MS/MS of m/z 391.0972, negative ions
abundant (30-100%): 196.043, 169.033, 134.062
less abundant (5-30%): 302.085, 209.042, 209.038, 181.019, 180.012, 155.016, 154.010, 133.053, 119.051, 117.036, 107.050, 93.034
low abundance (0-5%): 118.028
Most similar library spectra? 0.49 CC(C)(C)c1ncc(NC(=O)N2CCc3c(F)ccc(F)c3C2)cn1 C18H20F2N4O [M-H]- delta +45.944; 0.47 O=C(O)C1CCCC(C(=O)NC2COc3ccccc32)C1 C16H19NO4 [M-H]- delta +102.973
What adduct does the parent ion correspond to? [M+HCOO]-
Determine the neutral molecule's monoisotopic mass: 346.0987
Formula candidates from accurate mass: C17H18N2O4S (+0.8 ppm), C11H24Cl2N4O2S (-2.0 ppm), C14H16F6O3 (-3.9 ppm), C11H20F2N2O6S (-5.8 ppm); 92 CHNOPSFCl formulas within 10 ppm
What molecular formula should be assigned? C17H18N2O4S
Formula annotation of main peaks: 196.043 C9H10NO2S-, 169.033 C8H9O2S-, 134.062 C8H8NO-
From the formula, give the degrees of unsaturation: 10
In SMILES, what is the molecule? CS(=O)(=O)c1ccc(CNC(=O)NC2COc3ccccc32)cc1
Which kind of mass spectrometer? Bruker timsTOF Pro 2
CE: 40 eV
Collision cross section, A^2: 194.9
